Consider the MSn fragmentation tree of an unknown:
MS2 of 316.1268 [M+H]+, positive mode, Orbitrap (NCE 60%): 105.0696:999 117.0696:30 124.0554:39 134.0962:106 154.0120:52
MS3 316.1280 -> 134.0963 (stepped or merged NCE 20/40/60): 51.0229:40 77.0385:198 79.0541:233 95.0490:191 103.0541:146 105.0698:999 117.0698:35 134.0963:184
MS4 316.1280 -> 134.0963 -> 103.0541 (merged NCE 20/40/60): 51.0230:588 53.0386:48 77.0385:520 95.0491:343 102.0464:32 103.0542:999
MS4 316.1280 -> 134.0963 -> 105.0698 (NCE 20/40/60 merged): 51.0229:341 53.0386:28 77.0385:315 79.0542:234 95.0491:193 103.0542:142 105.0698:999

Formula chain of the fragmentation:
C17H19FN3S+ -(C8H7FN2S)-> C9H12N+ -(CH5N)-> C8H7+
C17H19FN3S+ -(C8H7FN2S)-> C9H12N+ -(CH3N)-> C8H9+
{"formula": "C17H18FN3S", "smiles": "Fc1ccc(N2CN(CCc3ccccc3)CNC2=S)cc1"}
